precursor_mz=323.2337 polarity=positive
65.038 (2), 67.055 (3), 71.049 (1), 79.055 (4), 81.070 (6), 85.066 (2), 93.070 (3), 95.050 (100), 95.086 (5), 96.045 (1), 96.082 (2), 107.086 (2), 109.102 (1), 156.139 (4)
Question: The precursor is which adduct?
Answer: [M+H]+
Question: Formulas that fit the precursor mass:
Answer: C18H30N2O3 (+2.4 ppm), C17H35ClO3 (-3.3 ppm), C18H30F4 (-6.0 ppm), C18H33ClF2 (+7.9 ppm), C13H28F2N6O (-8.8 ppm); 14 CHNOPSFCl formulas within 10 ppm
Question: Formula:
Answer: C18H30N2O3
Question: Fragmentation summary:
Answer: 156.139 C9H18NO+; 95.086 C7H11+; 95.050 C6H7O+; 81.070 C6H9+; 79.055 C6H7+
Question: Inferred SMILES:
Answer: Cc1ccc(CN(C)C(=O)NCC2CCCOC2C(C)(C)C)o1
Question: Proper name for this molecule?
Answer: 1-[(2-tert-butyloxan-3-yl)methyl]-3-methyl-3-[(5-methylfuran-2-yl)methyl]urea
Question: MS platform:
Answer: Bruker timsTOF Pro 2
Question: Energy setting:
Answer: 60 eV
Question: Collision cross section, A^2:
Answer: 176.5
